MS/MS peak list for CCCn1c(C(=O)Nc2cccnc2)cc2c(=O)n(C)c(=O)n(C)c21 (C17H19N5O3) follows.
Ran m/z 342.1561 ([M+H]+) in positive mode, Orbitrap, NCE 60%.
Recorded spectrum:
big peaks (>30%): 121.0393 [C6H5N2O+]
mid-size peaks (5-30%): 95.0601 [C5H7N2+],149.0343,191.0812 [C10H11N2O2+],206.0558 [C9H8N3O3+],248.1028 [C12H14N3O3+]
small peaks (<5%): 94.0523 [C5H6N2+],96.0441,134.0710 [C7H8N3+],137.1070,150.0546,167.0450,180.0766 [C8H10N3O2+],222.1238 [C11H16N3O2+]
